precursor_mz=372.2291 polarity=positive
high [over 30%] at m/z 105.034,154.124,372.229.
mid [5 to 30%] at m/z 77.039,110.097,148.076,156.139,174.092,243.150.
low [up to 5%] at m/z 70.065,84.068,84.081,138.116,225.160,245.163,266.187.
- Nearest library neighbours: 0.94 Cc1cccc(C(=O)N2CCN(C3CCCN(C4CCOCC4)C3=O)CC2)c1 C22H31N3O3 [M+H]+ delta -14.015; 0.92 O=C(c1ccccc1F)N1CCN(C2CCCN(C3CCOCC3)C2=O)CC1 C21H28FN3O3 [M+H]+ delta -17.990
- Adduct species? [M+H]+
- Best-fit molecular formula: C21H29N3O3
- Assign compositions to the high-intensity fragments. 243.150 C15H19N2O+, 174.092 C11H12NO+, 156.139 C9H18NO+, 154.124 C9H16NO+, 148.076 C9H10NO+, 110.097 C7H12N+, 105.034 C7H5O+, 77.039 C6H5+
- Resolved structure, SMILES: O=C(c1ccccc1)N1CCN(C2CCCN(C3CCOCC3)C2=O)CC1
- Instrument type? Bruker timsTOF Pro 2
- CE: stepped 20/40/60 eV
- Collision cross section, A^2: 198.4
